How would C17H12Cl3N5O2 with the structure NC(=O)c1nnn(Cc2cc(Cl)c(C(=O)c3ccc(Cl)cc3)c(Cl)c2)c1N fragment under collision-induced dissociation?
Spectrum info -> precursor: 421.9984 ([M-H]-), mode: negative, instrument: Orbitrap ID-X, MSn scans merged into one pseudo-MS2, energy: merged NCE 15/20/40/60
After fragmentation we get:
[110.0357,999] C4H4N3O-, [40.0190,309], [65.9983,296], [41.9982,296] CNO-, [350.9850,250] C17H5Cl2N4O-, [421.9978,220] C17H11Cl3N5O2-, [68.0140,209], [83.0250,151]
